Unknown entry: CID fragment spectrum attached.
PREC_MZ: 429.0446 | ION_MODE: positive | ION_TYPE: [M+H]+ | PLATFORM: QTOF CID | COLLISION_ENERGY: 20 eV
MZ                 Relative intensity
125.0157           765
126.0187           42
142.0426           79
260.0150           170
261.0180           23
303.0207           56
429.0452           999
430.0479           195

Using [M+H]+, the arithmetic 429.0446 - 1.0073 gives 428.0373 Da for M.
With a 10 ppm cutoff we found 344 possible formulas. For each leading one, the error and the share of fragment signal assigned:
C12H16N2O13S 0.0 ppm, 85%
C15H13ClN4O9 +0.5 ppm, 85%
C14H13N4O10P +0.9 ppm, 85%
C20H11F3N4S2 -0.9 ppm, 85%
C18H18Cl2N2O4S +2.1 ppm, 84%
The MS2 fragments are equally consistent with C18H18Cl2N2O4S and with C12H16N2O13S; C18H18Cl2N2O4S is the formula (+2.1 ppm, RDBE 10).
Annotated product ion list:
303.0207 C11H12ClN2O4S+, loss of C7H7Cl
260.0150 C10H11ClNO3S+, loss of C8H8ClNO
142.0426 C7H9ClN+, loss of C11H10ClNO4S
125.0157 C7H6Cl+, loss of C11H13ClN2O4S; chlorobenzyl
The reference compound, O=C(NCc1ccccc1Cl)C1CN(S(=O)(=O)c2ccccc2Cl)CCO1, has the formula C18H18Cl2N2O4S.
Note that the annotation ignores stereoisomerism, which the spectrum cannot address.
